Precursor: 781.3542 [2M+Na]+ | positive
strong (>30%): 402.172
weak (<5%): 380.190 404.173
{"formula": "C20H29NO4S", "instrument": "Bruker timsTOF Pro 2", "collision_energy": "40 eV", "ccs": "270.2"}
